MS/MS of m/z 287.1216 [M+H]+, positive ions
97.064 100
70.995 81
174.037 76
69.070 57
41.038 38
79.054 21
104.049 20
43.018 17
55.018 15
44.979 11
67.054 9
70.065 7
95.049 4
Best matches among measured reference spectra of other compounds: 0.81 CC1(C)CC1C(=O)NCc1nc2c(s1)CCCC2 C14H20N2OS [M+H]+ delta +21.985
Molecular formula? C16H18N2OS
Functional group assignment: amide; benzene ring; thiazole
Elucidated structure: CC1(C)CC1C(=O)NCc1csc(-c2ccccc2)n1
Instrument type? Orbitrap ID-X
Energy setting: 60% (normalized)
